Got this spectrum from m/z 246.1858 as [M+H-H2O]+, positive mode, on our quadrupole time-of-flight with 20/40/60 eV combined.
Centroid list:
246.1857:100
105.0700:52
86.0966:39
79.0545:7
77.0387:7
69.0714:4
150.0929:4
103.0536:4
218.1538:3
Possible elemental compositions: C9H25N7S (-0.5 ppm), C16H25NO2 (+2.1 ppm), C13H26FNO3 (-2.2 ppm), C11H26ClN5 (+5.4 ppm), C9H22FN7O (+8.0 ppm). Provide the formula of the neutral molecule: C16H25NO2. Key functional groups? amide; alcohol; benzene ring. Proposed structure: Cc1ccc(CC(=O)NC(CCO)C(C)(C)C)cc1. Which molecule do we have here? N-(1-hydroxy-4,4-dimethylpentan-3-yl)-2-(4-methylphenyl)acetamide.
